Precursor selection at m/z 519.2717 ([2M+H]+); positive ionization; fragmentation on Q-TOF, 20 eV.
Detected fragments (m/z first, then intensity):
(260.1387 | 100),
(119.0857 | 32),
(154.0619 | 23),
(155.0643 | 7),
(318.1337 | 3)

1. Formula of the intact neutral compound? C14H17N3O2
2. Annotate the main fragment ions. 260.1387 C14H18N3O2+; 154.0619 C6H8N3O2+; 119.0857 C9H11+
3. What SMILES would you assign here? Cc1noc(C(=O)N(C)Cc2c(C)cccc2C)n1
